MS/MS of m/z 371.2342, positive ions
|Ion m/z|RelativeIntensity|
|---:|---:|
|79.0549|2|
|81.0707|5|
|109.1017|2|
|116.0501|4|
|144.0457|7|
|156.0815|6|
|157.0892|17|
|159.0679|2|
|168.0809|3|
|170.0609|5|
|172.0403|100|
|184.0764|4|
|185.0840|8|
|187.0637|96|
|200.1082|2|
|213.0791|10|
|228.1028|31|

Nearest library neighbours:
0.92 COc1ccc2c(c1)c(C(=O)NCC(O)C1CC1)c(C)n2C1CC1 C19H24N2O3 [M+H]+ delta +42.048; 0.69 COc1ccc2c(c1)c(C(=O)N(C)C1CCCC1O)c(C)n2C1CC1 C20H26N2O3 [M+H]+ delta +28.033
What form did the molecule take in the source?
[M+H]+
Candidate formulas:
C19H31FN2O4 (+0.4 ppm), C12H31FN8O2S (-1.5 ppm), C22H30N2O3 (+3.5 ppm), C19H34N2O3S (-5.6 ppm); 42 CHNOPSFCl formulas within 10 ppm
Elemental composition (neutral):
C22H30N2O3
Major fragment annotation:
228.1028 C14H14NO2+, 187.0637 C11H9NO2+, 157.0892 C11H11N+
Going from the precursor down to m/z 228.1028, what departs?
C8H17NO
Translate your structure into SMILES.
C1(CO)(CCC)CCN(C(=O)c2c(C)n(C3CC3)c3ccc(OC)cc23)C1
MS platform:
Bruker timsTOF Pro 2
Which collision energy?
60 eV
CCS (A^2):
191.8
